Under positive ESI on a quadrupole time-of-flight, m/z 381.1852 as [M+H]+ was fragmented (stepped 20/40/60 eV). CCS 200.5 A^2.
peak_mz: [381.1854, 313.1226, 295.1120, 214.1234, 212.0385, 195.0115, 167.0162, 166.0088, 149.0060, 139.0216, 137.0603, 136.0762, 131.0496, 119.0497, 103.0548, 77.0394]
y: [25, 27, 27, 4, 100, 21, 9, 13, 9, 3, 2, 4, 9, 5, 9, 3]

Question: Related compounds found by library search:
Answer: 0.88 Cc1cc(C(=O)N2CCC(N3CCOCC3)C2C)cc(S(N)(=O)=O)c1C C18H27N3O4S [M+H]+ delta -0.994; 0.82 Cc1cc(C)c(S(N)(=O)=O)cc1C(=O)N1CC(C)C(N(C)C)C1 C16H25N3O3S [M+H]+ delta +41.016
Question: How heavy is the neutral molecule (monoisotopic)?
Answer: 380.1770
Question: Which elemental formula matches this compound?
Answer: C19H28N2O4S
Question: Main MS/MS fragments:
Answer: 313.1226 C14H21N2O4S+, 295.1120 C14H19N2O3S+, 212.0385 C9H10NO3S+, 195.0115 C9H7O3S+, 167.0162 C8H7O2S+, 166.0088 C8H6O2S+, 149.0060 C8H5OS+, 103.0548 C8H7+
Question: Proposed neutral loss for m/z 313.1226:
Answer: C5H8
Question: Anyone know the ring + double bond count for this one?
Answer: 7
Question: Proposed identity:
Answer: 5-[4-(cyclopentyloxy)piperidine-1-carbonyl]-2,3-dimethylbenzene-1-sulfonamide
Question: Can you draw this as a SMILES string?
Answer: Cc1cc(C(=O)N2CCC(OC3CCCC3)CC2)cc(S(N)(=O)=O)c1C
